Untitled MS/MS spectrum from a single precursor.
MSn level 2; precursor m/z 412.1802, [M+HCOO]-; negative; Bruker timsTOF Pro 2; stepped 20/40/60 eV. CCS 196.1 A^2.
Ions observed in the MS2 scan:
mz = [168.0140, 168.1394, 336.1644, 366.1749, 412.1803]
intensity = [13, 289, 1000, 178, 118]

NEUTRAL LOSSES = CH2O2 (formic acid from the adduct) to 366.1749
FORMULA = C19H29NO4S
NAME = 3-cyclohexyl-N-{[4-(2-hydroxyethanesulfonyl)phenyl]methyl}butanamide
SMILES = C(C(=O)NCc1ccc(S(=O)(=O)CCO)cc1)C(C)C1CCCCC1
